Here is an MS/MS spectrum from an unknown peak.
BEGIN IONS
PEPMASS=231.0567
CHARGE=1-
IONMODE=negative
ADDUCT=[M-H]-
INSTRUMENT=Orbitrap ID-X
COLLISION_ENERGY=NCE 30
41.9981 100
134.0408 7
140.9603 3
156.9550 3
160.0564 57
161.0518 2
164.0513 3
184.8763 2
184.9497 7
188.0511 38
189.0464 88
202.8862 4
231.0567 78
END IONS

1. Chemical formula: C12H9FN2O2
2. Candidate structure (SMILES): O=C1CC(c2c[nH]c3ccc(F)cc23)C(=O)N1
